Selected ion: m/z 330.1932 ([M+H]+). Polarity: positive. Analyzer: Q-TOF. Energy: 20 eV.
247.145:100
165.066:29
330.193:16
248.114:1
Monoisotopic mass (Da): 329.1852
Formulas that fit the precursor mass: C17H23N5O2 (+2.3 ppm), C15H28N3O3P (-2.7 ppm), C12H24ClN9 (+4.9 ppm), C12H29FN3O4P (-6.2 ppm); 27 CHNOPSFCl formulas within 10 ppm
What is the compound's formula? C17H23N5O2
Write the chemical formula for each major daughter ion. 247.145 C14H19N2O2+, 165.066 C8H9N2O2+
Predicted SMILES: Cc1nncn1CCNC(=O)c1ccnc(OC2CCCCC2)c1
